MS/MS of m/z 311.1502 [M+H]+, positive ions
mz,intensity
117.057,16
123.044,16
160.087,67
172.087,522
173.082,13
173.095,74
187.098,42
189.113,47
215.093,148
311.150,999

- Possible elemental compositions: C17H18N4O2 (-0.2 ppm), C9H19F5N4O2 (+0.3 ppm), C9H20ClFN8O (-1.1 ppm), C14H27FO2S2 (-2.3 ppm), C12H19ClN8 (+2.6 ppm); 18 CHNOPSFCl formulas within 5 ppm
- Elemental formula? C17H18N4O2
- Precursor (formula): C17H19N4O2+
- Peak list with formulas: 215.093 C11H11N4O+; 189.113 C10H13N4+; 173.095 C10H11N3+; 172.087 C10H10N3+; 160.087 C9H10N3+
- Count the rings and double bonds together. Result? 11
- Connectivity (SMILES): Cc1cc(C(=O)NCc2cc(-c3ccncc3)nn2C)c(C)o1
- Instrument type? Orbitrap ID-X
- Energy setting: NCE 20/60 merged
